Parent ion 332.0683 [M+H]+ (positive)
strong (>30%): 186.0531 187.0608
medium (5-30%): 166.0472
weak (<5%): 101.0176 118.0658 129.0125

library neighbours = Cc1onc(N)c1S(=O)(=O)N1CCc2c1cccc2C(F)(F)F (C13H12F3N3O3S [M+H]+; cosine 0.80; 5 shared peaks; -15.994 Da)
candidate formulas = C13H12F3N3O2S (+2.4 ppm), C11H9N9O2S (+3.1 ppm), C10H11ClFN7O3 (+4.3 ppm), C13H7F2N7O2 (-5.8 ppm), C16H9N7S (-9.0 ppm); 86 CHNOPSFCl formulas within 10 ppm
formula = C13H12F3N3O2S
precursor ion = C13H13F3N3O2S+
fragments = 186.0531 C9H7F3N+
smiles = c1nc(S(=O)(=O)N2CCc3c2cccc3C(F)(F)F)cn1C
instrument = Bruker timsTOF Pro 2
collision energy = 40 eV
ccs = 167.1
